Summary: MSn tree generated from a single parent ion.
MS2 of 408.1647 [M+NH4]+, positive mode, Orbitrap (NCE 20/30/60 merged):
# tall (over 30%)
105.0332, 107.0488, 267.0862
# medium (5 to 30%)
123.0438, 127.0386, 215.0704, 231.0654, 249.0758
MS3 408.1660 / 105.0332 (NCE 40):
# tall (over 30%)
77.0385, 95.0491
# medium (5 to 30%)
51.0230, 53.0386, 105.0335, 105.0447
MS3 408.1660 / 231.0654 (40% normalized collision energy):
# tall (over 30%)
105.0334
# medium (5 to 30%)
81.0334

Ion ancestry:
C20H26NO8+, minus C13H21NO7 gives C7H5O+
C20H26NO8+, minus C7H15NO4 gives C13H11O4+
{"formula": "C20H22O8", "np_class": "Shikimates and Phenylpropanoids / Phenolic acids (C6-C1)", "name": "Populin", "smiles": "C(O)c1ccccc1OC1OC(COC(=O)c2ccccc2)C(O)C(O)C1O", "main_genus": "Populus"}
